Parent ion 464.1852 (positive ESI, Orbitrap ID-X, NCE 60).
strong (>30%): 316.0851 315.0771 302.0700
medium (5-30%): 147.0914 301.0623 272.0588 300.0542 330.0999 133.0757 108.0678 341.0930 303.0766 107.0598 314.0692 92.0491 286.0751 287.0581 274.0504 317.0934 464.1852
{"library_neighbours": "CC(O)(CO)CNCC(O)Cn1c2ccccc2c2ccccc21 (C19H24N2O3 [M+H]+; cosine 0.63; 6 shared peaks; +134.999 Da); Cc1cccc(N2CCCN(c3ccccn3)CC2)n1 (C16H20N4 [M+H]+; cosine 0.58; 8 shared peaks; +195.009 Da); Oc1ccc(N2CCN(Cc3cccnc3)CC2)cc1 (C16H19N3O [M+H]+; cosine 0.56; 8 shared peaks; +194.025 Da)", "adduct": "[M+H]+", "formula": "C25H26ClN5O2", "class": "Azoles / Imidazoles", "groups": "methoxy, secondary amine, benzene ring, pyridine, pyrrolidine, imidazole, aryl chloride", "smiles": "c1cnccc1CNC1CCN(c2ccn3cc(-c4cc(Cl)c(OC)cc4OC)nc3c2)C1"}
